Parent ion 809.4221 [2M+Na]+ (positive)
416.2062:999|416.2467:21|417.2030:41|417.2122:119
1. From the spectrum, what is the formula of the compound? C22H27N5O2
2. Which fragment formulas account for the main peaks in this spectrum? 416.2062 C22H27N5NaO2+
3. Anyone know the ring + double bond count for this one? 12
4. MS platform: Bruker timsTOF Pro 2
5. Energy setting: 20/40/60 eV combined
6. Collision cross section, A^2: 287.5
